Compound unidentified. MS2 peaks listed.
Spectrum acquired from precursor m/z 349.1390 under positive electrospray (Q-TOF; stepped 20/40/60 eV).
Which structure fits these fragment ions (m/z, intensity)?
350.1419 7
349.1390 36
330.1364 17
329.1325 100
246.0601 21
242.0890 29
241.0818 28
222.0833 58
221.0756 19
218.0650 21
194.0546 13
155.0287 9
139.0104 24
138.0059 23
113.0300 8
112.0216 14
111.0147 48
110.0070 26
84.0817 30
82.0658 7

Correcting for [M+H]+, the parent compound comes out at 349.1390 - 1.0073 = 348.1317 Da.
Formula: C18H21FN2O2S, +2.7 ppm, RDBE 9 (one of 84 candidates at 10 ppm).
Product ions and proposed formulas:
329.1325 C18H21N2O2S+, loss of hydrogen fluoride (FH)
246.0601 C13H12NO2S+, loss of C5H10FN
242.0890 C11H15FN2OS+, loss of C7H7O
241.0818 C11H14FN2OS+, loss of C7H8O
84.0817 C5H10N+, loss of C13H12FNO2S
Substructure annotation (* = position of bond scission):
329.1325 *CC1(CNC(=O)Cc2csc(COc3ccc(C)cc3)n2)CC1
246.0601 *C(=O)Cc1csc(COc2ccc(C)cc2)n1
242.0890 *Cc1nc(CC(=O)NCC2(CF)CC2)cs1
241.0818 *Cc1nc(CC(=O)NCC2(CF)CC2)cs1
Annotation: c1(C)ccc(OCc2nc(CC(=O)NCC3(CF)CC3)cs2)cc1, C18H21FN2O2S
